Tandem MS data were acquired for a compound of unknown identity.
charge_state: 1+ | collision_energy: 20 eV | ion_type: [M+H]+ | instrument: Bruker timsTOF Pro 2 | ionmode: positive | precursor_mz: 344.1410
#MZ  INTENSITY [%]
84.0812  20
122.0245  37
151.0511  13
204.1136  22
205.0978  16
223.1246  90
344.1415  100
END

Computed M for [M+H]+: 344.1410 - 1.0073 = 343.1337
60 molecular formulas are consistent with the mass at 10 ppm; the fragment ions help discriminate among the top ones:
C19H22NO3P 0.0 ppm, 100%
C18H18FN3O3 +1.5 ppm, 100%
C10H17N9O5 -4.5 ppm, 100%
C21H17N3O2 +4.8 ppm, 100%
C18H18FN3O3 or C10H17N9O5? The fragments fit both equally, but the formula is C18H18FN3O3 (+1.5 ppm, RDBE 11).
Assign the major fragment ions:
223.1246 C12H16FN2O+, loss of C6H3NO2
204.1136 C11H14N3O+, loss of C7H5FO2
84.0812 C5H10N+, loss of C13H9FN2O3; tetrahydropyridinium (piperidine type)
Substructures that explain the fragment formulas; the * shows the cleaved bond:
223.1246 *N1CCC(NC(=O)c2ccc(F)cc2)CC1
204.1136 *NC1CCN(C(=O)c2cccnc2*)CC1
84.0812 *C1CCN(*)CC1
The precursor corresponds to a C18H18FN3O3 species with structure Oc1ncccc1C(=O)N1CCC(NC(=O)c2ccc(F)cc2)CC1.
